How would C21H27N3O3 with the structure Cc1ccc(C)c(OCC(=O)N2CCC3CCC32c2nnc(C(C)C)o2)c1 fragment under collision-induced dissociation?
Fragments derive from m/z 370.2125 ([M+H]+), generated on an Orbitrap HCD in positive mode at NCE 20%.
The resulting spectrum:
30-100%: m/z 220.146; 248.141; 370.215
5-30%: m/z 191.119 [C11H15N2O+]; 220.109
